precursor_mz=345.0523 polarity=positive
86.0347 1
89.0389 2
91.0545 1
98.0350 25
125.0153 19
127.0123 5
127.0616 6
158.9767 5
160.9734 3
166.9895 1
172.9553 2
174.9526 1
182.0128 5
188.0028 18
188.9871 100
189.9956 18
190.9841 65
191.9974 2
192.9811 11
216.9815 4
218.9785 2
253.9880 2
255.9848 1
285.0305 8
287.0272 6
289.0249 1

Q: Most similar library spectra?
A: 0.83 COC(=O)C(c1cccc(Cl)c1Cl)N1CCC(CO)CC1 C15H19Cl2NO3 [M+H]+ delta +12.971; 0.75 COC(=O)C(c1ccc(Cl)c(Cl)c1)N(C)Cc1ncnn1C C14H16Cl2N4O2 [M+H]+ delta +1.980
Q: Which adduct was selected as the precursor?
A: [M+H]+
Q: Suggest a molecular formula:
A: C13H14Cl2N4O3
Q: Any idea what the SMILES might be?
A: COC(=O)C(c1ccc(Cl)c(Cl)c1)N(C)Cc1nc(=O)[nH][nH]1
Q: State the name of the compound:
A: methyl 2-(3,4-dichlorophenyl)-2-{methyl[(5-oxo-2,5-dihydro-1H-1,2,4-triazol-3-yl)methyl]amino}acetate
Q: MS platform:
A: Bruker timsTOF Pro 2
Q: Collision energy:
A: 40 eV
Q: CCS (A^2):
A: 176.9
